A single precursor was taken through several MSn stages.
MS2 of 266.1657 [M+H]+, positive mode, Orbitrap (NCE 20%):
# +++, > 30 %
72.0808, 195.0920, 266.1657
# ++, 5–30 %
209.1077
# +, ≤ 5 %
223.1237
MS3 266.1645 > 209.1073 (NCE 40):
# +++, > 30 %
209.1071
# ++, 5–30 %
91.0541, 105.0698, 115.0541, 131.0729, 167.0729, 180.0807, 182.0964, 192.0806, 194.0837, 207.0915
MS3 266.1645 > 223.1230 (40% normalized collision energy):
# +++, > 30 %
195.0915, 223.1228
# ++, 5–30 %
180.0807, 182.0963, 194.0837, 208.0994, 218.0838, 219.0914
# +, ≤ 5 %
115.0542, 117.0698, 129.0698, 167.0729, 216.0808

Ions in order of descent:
C17H20N3+ -(C3H7N)-> C14H13N2+
C17H20N3+ -(C2H5N)-> C15H15N2+
1. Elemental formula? C17H19N3
2. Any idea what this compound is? mirtazapine
3. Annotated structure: CN1CCN2c3ncccc3Cc3ccccc3C2C1
